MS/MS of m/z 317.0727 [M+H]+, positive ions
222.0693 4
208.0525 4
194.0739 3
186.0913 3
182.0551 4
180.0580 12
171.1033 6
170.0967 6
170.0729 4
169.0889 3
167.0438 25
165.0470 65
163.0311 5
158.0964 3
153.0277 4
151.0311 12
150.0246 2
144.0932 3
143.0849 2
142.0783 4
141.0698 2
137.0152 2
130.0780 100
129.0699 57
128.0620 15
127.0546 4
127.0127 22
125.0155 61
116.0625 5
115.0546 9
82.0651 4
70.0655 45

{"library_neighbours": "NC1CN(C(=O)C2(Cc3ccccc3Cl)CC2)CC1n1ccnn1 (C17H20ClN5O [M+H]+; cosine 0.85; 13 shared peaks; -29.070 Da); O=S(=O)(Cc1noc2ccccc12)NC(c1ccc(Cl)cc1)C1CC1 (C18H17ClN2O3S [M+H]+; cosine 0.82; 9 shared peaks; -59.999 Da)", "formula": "C13H17ClN2O3S", "fragments": "165.0470 C10H10Cl+; 130.0780 C10H10+; 129.0699 C10H9+; 125.0155 C7H6Cl+; 70.0655 C4H8N+", "diagnostic_ions": "125.0155 = chlorobenzyl; 70.0655 = pyrrolinium (proline/pyrrolidine immonium)", "rdbe": "6", "groups": "amide, sulfonamide, benzene ring, pyrrolidine, aryl chloride", "smiles": "N(C)S(=O)(=O)CC(=O)N1CCCC1c1ccccc1Cl", "instrument": "Bruker timsTOF Pro 2", "collision_energy": "40 eV", "ccs": "163.3"}
